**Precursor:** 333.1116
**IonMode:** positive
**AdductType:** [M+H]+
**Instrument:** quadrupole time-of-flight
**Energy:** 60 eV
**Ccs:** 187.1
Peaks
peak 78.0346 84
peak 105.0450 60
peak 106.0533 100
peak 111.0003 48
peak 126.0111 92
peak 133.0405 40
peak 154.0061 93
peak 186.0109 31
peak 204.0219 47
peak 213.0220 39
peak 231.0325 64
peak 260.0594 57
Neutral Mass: 332.1040
Fragments: 231.0325 C12H8ClN2O+; 154.0061 C7H5ClNO+; 126.0111 C6H5ClN+; 106.0533 C6H6N2+; 78.0346 C5H4N+
Formula: C16H17ClN4O2
Rdbe: 10
Smiles: CCNC(=O)CNc1ccc(C(=O)Nc2cccc(Cl)c2)cn1
